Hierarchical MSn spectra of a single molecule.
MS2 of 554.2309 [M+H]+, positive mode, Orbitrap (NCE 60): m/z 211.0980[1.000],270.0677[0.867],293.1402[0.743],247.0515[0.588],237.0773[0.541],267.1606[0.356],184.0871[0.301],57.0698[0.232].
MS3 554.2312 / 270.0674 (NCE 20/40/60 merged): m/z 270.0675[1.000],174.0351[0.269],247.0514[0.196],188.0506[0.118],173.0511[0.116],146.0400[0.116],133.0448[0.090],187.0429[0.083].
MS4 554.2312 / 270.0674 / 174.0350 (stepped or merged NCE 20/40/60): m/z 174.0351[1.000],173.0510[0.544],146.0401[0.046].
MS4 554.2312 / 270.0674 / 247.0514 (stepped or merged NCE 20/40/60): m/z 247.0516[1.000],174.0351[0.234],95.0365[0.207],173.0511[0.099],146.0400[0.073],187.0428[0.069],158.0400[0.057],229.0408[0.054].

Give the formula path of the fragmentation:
C30H29FN7O3+, minus C16H20N4O gives C14H9FN3O2+
Formula: C30H28FN7O3
Class: Ethers
Smiles: CNC(=O)c1cc(Oc2ccc(NC(=O)Nc3cc(C(C)(C)C)nn3-c3ccc4ncccc4c3)c(F)c2)ccn1
Name: Rebastinib
